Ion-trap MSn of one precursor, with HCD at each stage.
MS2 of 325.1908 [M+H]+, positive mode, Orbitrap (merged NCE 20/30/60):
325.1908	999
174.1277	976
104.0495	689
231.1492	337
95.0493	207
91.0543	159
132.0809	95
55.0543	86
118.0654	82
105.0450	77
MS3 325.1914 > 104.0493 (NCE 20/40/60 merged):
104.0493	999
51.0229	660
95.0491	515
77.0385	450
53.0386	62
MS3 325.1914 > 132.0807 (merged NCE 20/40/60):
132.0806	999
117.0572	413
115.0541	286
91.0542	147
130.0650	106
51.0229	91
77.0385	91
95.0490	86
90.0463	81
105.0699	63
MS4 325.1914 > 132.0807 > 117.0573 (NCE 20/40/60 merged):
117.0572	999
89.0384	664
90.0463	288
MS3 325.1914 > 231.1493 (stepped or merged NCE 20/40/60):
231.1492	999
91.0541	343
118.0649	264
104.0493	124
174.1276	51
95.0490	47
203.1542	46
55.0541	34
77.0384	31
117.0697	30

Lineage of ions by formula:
C20H25N2O2+ -(C13H19NO2)-> C7H6N+
C20H25N2O2+ -(C11H15NO2)-> C9H10N+ -(CH3)-> C8H7N+
C20H25N2O2+ -(C6H6O)-> C14H19N2O+
Formula: C20H24N2O2
Name: 2-PHENOXY-N'-[(1Z)-1-PHENYLHEXYLIDENE]ACETOHYDRAZIDE
Smiles: CCCCCC(=NNC(=O)COc1ccccc1)c1ccccc1
